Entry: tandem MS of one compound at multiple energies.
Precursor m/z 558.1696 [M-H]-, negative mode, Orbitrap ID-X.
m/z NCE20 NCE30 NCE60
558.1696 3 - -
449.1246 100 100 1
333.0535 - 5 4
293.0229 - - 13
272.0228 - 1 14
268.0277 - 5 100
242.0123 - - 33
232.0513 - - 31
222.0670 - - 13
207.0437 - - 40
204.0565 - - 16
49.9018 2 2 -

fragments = 232.0513 C14H6N3O-; 222.0670 C13H8N3O-; 204.0565 C13H6N3-
formula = C30H27ClFN5O3
smiles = CC#CC(=NOCC1COCCN1)c1ccc2ncnc(Nc3ccc(OCc4cccc(F)c4)c(Cl)c3)c2c1
name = Epertinib
